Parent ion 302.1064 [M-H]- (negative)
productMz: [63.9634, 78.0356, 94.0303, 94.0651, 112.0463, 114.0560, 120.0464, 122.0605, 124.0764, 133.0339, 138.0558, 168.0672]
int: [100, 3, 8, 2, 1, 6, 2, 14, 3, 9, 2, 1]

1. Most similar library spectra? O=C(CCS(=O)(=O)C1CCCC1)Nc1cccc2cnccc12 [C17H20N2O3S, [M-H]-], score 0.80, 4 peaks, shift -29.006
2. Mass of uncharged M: 303.1140
3. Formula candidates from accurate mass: C13H21NO5S (-1.2 ppm), C11H18ClF4N3 (+3.8 ppm), C11H20F3NO3S (+6.9 ppm); 37 CHNOPSFCl formulas within 10 ppm
4. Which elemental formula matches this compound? C13H21NO5S
5. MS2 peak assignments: 133.0339 C5H9O2S-; 124.0764 C7H10NO-; 122.0605 C7H8NO-; 114.0560 C5H8NO2-; 94.0303 C5H4NO-; 63.9634 O2S-
6. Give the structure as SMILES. O=C(O)C1CCCN1C(=O)CCS(=O)(=O)C1CCCC1
7. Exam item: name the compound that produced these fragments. 1-[3-(cyclopentanesulfonyl)propanoyl]pyrrolidine-2-carboxylic acid
8. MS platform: Bruker timsTOF Pro 2
9. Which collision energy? 60 eV
10. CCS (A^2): 166.2
